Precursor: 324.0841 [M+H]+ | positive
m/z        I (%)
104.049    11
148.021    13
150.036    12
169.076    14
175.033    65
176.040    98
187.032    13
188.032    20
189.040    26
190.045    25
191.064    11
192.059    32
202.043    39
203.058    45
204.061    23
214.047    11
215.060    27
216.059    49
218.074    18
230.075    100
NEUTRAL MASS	323.0762
CANDIDATE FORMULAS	C14H17N3O2S2 (+1.9 ppm), C12H22NO3PS2 (-3.2 ppm), C9H19ClFNO8 (-4.6 ppm), C12H8F3N7O (+8.0 ppm), C8H13F4N3O6 (+8.6 ppm); 68 CHNOPSFCl formulas within 10 ppm
FORMULA	C14H17N3O2S2
SMILES	CSCCC(Nc1ncnc2sc3c(c12)CCC3)C(=O)O
INSTRUMENT	Bruker timsTOF Pro 2
COLLISION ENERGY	60 eV
CCS	171.9
